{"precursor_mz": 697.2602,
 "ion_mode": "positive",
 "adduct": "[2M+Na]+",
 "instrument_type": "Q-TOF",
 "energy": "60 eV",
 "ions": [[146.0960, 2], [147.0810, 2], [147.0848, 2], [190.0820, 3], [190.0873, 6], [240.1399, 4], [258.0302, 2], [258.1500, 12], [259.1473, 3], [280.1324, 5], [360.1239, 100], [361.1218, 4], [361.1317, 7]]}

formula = C17H23NO4S
fragments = 360.1239 C17H23NNaO4S+, 190.0820 C9H13NNaO2+
smiles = OCC1c2ccccc2CCN1C(=O)CC1(CS(C)(=O)=O)CC1
